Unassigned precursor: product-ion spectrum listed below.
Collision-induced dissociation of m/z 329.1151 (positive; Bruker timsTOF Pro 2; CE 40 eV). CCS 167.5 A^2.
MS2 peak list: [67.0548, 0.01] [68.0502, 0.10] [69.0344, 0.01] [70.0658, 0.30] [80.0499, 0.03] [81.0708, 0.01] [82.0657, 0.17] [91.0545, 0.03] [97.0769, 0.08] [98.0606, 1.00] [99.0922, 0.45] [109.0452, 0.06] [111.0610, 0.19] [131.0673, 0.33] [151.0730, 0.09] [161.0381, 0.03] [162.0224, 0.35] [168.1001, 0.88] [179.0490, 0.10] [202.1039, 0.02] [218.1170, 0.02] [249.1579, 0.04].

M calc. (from [M+H]+): 329.1151 - 1.0073 = 328.1078 Da
68 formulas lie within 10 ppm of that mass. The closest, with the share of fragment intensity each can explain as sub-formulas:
C15H13FN6O2 -1.8 ppm, 99%
C10H13F5N6O +2.2 ppm, 99%
C12H19F3N2O3S +3.0 ppm, 100%
C12H14F2N6O3 -5.2 ppm, 99%
Second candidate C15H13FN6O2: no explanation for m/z 249.1579. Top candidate C12H19F3N2O3S: C12H20F3N2+.
The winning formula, C12H19F3N2O3S, shows a +3.0 ppm deviation and RDBE 3.
Product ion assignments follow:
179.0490 C5H11N2O3S+, loss of C7H9F3
168.1001 C7H13F3N+, loss of C5H7NO3S
162.0224 C5H8NO3S+, loss of C7H12F3N
151.0730 C7H10F3+, loss of C5H10N2O3S
131.0673 C7H9F2+, loss of C5H11FN2O3S
98.0606 C5H8NO+, loss of C7H12F3NO2S
82.0657 C5H8N+, loss of C7H12F3NO3S
70.0658 C4H8N+, loss of C8H12F3NO3S
68.0502 C4H6N+, loss of C8H14F3NO3S
Annotated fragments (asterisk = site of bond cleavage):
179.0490 *NC(=O)C1CCN(C)S1(=O)=O
168.1001 *NC1(C(F)(F)F)CCCCC1
162.0224 *C(=O)C1CCN(C)S1(=O)=O
151.0730 *C1(C(F)(F)F)CCCCC1
Structure: CN1CCC(C(=O)NC2(C(F)(F)F)CCCCC2)S1(=O)=O (C12H19F3N2O3S).
